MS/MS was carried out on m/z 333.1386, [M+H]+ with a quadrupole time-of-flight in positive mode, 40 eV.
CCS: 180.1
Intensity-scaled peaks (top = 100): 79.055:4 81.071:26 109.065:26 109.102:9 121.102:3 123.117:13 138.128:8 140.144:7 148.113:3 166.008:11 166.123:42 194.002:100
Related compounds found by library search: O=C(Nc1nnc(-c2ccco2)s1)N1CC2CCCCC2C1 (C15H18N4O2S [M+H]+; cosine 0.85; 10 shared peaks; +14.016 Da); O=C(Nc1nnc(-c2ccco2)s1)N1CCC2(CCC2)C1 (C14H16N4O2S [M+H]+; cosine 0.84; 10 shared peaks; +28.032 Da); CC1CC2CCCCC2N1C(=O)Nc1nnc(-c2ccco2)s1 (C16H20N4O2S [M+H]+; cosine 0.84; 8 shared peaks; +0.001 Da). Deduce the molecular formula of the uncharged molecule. C16H20N4O2S. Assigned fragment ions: 194.002 C7H4N3O2S+, 166.123 C10H16NO+, 166.008 C6H4N3OS+, 138.128 C9H16N+, 123.117 C9H15+, 109.102 C8H13+, 109.065 C7H9O+, 81.071 C6H9+. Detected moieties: urea, pyrrolidine, furan. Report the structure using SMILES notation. C1CCCC2C1C(C)CN2C(=O)Nc1nnc(-c2ccco2)s1.
